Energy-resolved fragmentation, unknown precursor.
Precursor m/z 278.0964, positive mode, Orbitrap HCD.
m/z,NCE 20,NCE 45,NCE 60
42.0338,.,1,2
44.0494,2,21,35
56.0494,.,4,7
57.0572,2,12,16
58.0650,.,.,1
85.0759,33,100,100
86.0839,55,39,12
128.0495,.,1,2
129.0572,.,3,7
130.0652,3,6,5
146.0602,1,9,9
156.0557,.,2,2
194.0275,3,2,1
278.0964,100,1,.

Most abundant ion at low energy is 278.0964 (C13H16N3O2S+); at high energy it is 85.0759 (C4H9N2+).
Q: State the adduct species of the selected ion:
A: [M+H]+
Q: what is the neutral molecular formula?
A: C13H15N3O2S
Q: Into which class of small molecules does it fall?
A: Organoheterocyclic compounds > Isoquinolines and derivatives
Q: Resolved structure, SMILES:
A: O=S(=O)(c1cccc2cnccc12)N1CCNCC1
